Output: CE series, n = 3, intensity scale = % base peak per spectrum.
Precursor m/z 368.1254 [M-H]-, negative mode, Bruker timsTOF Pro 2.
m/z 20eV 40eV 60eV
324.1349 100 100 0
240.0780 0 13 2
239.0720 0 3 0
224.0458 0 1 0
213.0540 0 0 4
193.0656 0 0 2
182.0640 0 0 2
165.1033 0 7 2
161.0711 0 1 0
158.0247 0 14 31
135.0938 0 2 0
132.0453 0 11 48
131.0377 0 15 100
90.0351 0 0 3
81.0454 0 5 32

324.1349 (C18H18N3O3-) rules the low-energy spectrum, and 131.0377 (C8H5NO-) rules the high-energy one.
fragments	324.1349 C18H18N3O3-; 240.0780 C13H10N3O2-; 158.0247 C9H4NO2-; 132.0453 C8H6NO-; 131.0377 C8H5NO-; 81.0454 C4H5N2-
formula	C19H19N3O5
smiles	n1cc(C(=O)Nc2ccc3oc(C(=O)O)cc3c2)c(C)n1C1CCOCC1
